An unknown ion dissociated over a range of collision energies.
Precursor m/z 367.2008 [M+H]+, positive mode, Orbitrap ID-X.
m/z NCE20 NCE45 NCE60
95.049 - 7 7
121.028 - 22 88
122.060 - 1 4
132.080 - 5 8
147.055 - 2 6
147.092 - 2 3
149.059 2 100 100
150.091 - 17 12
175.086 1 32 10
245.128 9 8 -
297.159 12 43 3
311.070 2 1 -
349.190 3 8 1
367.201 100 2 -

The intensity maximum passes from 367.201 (C22H27N2O3+) at low energy to 149.059 (C9H9O2+) at high energy.
fragments: 297.159 C18H21N2O2+, 175.086 C10H11N2O+, 149.059 C9H9O2+, 121.028 C7H5O2+
formula: C22H26N2O3
smiles: CCOc1ccc(C(=O)Nc2ccc3c(c2)N(C(=O)C(C)C)CCC3)cc1
